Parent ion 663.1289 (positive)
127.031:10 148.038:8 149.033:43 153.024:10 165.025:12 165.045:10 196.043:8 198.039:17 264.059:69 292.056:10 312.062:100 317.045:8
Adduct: [2M+H]+
Neutral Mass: 331.0602
Formula: C13H12F3N3O2S
Smiles: c1c(NC(=O)Cn2ccc(C(F)(F)F)n2)cccc1S(C)=O
Instrument: Bruker timsTOF Pro 2
Collision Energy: 60 eV
Ccs: 225.1
